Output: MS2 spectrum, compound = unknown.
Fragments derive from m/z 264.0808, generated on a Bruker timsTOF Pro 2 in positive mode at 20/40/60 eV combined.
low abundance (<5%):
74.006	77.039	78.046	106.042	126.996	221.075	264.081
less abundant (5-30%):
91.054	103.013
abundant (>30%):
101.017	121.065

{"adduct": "[M+H]+", "formula": "C12H13N3O2S", "smiles": "COc1cccc(CNC(=O)Nc2nccs2)c1"}
